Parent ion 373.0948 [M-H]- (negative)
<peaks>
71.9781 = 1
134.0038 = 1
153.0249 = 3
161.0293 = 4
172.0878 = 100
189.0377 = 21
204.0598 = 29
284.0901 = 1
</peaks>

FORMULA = C18H16F2N4OS
GROUPS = amide; thioether; benzene ring; aryl fluoride
SMILES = Cc1cccc(-c2nnc(SCC(=O)Nc3ccc(F)c(F)c3)n2C)c1
INSTRUMENT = Bruker timsTOF Pro 2
COLLISION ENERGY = 60 eV
CCS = 182.8
